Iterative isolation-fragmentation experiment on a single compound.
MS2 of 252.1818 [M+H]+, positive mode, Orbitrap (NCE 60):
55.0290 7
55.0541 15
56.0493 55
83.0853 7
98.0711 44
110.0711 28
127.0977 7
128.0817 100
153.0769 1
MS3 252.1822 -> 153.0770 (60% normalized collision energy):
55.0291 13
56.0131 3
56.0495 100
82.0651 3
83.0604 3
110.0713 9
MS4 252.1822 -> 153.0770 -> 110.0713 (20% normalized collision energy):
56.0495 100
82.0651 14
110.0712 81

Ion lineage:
C12H22N5O+ -(C6H13N)-> C6H9N4O+ -(CHNO)-> C5H8N3+
Formula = C12H21N5O
Smiles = CCc1n[nH]c(CNC(=O)NC2(C)CCCC2)n1
